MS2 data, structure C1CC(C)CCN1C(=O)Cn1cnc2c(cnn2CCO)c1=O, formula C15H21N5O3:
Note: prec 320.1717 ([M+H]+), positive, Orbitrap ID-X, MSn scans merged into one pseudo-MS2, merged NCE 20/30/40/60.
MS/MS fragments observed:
mz=100.1117; height=31 | mz=119.0351; height=39 | mz=120.0191; height=18 | mz=163.0613; height=31 | mz=193.0718; height=87 | mz=211.0825; height=20 | mz=221.0670; height=100 | mz=320.1720; height=24
